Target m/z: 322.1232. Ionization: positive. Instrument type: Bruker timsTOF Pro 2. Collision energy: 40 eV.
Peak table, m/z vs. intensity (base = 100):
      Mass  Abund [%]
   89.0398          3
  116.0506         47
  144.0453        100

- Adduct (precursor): [M+H]+
- What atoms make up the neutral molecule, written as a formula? C15H19N3O3S
- Fragmentation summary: 144.0453 C9H6NO+; 116.0506 C8H6N+
- Groups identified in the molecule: amide, sulfonamide, benzene ring, indole, pyrrolidine
- Propose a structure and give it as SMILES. CCNS(=O)(=O)C1CCN(C(=O)c2cccc3cc[nH]c23)C1
